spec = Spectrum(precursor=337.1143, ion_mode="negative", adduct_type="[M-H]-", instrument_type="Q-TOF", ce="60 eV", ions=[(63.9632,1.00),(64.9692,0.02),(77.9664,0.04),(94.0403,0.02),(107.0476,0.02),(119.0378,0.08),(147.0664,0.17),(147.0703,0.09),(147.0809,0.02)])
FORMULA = C15H19FN4O2S
SMILES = Cn1c(CNS(=O)(=O)Cc2ccc(F)cc2)nnc1C1CCC1
